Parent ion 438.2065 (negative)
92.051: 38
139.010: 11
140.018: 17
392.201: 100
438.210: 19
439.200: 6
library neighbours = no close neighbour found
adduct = [M+HCOO]-
neutral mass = 393.2086
formula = C20H31N3O3S
neutral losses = CH2O2 (formic acid from the adduct) to 392.201
groups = amide, tertiary amine, benzene ring, morpholine
smiles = CC(C)CNC(=O)CN1CCOC2(CCS(=O)(=Nc3ccccc3)CC2)C1
instrument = Bruker timsTOF Pro 2
collision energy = 20/40/60 eV combined
ccs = 208.2
